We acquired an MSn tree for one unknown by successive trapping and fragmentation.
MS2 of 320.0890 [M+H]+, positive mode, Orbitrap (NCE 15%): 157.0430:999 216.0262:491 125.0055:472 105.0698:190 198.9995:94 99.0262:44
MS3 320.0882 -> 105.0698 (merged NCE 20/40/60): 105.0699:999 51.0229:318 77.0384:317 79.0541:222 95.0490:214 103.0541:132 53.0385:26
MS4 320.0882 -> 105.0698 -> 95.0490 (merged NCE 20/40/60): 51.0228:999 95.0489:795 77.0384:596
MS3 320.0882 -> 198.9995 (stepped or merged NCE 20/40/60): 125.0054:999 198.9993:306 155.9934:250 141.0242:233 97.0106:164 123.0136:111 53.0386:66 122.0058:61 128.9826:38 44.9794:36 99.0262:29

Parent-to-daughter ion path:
C15H18N3OS2+ -(C7H9N3OS2)-> C8H9+
C15H18N3OS2+ -(C8H11N)-> C7H7N2OS2+
Formula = C15H17N3OS2
Name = 2-[(5-methyl-3-thienyl)carbonyl]-N-(1-phenylethyl)hydrazinecarbothioamide
Smiles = Cc1cc(C(=O)NNC(=S)NC(C)c2ccccc2)cs1
